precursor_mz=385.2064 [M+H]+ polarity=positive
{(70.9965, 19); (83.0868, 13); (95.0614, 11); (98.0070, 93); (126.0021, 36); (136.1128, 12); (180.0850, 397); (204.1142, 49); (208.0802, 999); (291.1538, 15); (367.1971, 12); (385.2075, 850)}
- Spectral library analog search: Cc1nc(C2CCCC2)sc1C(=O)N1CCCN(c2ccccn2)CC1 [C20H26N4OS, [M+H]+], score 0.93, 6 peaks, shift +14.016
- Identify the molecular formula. C21H28N4OS
- Formula, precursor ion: C21H29N4OS+
- Key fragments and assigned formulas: 208.0802 C11H14NOS+; 180.0850 C10H14NS+; 98.0070 C4H4NS+
- Interpret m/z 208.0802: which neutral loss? C10H15N3
- What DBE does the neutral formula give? 10
- Structure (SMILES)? Cc1nc(C2CCCCC2)sc1C(=O)N1CCC(Nc2ccccn2)CC1
- Instrument: Bruker timsTOF Pro 2
- Energy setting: stepped 20/40/60 eV
- CCS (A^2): 197.1
